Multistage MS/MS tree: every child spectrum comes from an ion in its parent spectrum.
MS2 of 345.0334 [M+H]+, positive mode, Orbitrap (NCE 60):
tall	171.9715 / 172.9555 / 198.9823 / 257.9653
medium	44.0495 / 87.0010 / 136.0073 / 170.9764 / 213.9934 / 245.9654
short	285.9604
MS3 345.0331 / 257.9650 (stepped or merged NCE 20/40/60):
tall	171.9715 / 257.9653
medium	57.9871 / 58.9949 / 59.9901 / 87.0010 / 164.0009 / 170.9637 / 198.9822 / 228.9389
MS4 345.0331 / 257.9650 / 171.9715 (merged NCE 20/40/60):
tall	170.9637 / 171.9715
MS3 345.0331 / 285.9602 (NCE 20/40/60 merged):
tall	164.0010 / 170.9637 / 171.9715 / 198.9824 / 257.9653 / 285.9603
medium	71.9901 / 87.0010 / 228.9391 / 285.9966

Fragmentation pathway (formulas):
C13H15Cl2N4OS+, minus C4H9NO gives C9H6Cl2N3S+
C13H15Cl2N4OS+, minus C3H9N gives C10H6Cl2N3OS+
1. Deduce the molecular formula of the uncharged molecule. C13H14Cl2N4OS
2. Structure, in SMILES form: CCn1c(SCC(=O)NC)nnc1-c1ccc(Cl)cc1Cl
3. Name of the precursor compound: 2-{[5-(2,4-dichlorophenyl)-4-ethyl-4H-1,2,4-triazol-3-yl]sulfanyl}-N-methylacetamide
